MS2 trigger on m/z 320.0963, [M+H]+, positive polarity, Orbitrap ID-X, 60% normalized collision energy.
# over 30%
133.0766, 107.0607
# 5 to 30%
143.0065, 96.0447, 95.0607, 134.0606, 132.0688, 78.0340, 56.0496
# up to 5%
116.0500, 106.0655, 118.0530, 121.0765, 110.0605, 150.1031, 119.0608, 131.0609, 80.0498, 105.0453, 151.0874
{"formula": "C16H15ClFN3O", "precursor_ion": "C16H16ClFN3O+", "fragments": "143.0065 C7H5ClF+, 134.0606 C8H8NO+, 107.0607 C6H7N2+, 96.0447 C5H6NO+, 95.0607 C5H7N2+", "name": "2-(2-chloro-6-fluorophenyl)-N-[1-(pyridin-2-yl)azetidin-3-yl]acetamide", "smiles": "c1(N2CC(NC(=O)Cc3c(F)cccc3Cl)C2)ccccn1"}
